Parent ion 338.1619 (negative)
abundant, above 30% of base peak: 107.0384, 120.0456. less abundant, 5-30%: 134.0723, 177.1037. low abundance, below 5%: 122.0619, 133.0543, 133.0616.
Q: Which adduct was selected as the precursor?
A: [M-H]-
Q: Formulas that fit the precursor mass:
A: C15H25ClF3N3 (+0.8 ppm), C18H21N5O2 (-1.0 ppm), C10H23ClFN9O (-1.9 ppm), C17H25NO6 (+2.9 ppm), C16H26N3O3P (-5.9 ppm); 30 CHNOPSFCl formulas within 10 ppm
Q: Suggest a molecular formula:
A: C18H21N5O2
Q: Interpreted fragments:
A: 177.1037 C10H13N2O-; 134.0723 C7H8N3-; 120.0456 C7H6NO-
Q: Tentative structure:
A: n1cc(NC(=O)N2CCN(c3ccc(O)cc3)CC2)cnc1C1CC1
Q: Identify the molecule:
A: N-(2-cyclopropylpyrimidin-5-yl)-4-(4-hydroxyphenyl)piperazine-1-carboxamide
Q: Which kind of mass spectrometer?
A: Bruker timsTOF Pro 2
Q: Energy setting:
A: 40 eV
Q: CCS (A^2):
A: 203.8
